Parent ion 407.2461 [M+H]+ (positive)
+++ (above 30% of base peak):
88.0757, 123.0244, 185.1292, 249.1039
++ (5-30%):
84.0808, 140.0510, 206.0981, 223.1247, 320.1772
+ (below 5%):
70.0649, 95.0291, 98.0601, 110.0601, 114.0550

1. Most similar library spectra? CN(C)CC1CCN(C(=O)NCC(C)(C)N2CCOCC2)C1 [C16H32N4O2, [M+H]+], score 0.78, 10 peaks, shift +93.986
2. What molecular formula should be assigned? C21H31FN4O3
3. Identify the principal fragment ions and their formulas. 249.1039 C13H14FN2O2+, 185.1292 C9H17N2O2+, 123.0244 C7H4FO+
4. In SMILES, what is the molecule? N(C(=O)c1ccc(F)cc1)C1CCN(C(=O)NCC(C)(C)N2CCOCC2)CC1
5. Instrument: Bruker timsTOF Pro 2
6. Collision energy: 40 eV
7. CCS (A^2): 195.0
